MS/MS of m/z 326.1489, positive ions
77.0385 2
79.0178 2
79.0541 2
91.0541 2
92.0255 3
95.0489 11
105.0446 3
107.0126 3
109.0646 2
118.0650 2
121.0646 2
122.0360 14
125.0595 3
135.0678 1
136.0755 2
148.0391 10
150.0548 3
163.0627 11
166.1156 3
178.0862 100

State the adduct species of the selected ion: [M+H]+
Monoisotopic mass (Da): 325.1426
Formula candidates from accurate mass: C13H20ClN7O (-0.5 ppm), C13H19F4N3O2 (+0.9 ppm), C18H19N3O3 (-3.1 ppm), C9H21FN7O3P (-3.5 ppm), C8H20ClF4N7 (+3.5 ppm); 19 CHNOPSFCl formulas within 5 ppm
Identify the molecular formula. C18H19N3O3
Determine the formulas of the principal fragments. 178.0862 C10H12NO2+; 163.0627 C9H9NO2+; 122.0360 C7H6O2+; 105.0446 C6H5N2+; 95.0489 C6H7O+
Annotated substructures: methoxy; nitrile; benzene ring; pyridine
Putative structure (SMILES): COc1ccc(C(C)=Nn2c(C)cc(C)c(C#N)c2=O)c(OC)c1
MS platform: Orbitrap ID-X
Energy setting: merged NCE 15/20/60
